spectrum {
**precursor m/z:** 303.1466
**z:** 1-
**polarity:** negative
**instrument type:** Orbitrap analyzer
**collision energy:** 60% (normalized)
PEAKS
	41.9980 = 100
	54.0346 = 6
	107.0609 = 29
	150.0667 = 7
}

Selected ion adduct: [M-H]-. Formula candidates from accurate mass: C15H20N4O3 (+1.1 ppm), C12H21FN4O4 (-2.7 ppm), C12H24ClF3N2O (+3.1 ppm), C10H21ClN8O (+3.9 ppm), C14H25ClN2O3 (-4.9 ppm); 12 CHNOPSFCl formulas within 5 ppm. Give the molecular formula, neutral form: C15H20N4O3. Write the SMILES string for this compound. Cc1noc(C)c1CNC(=O)c1n[nH]c2c1CC(C)OC2C.
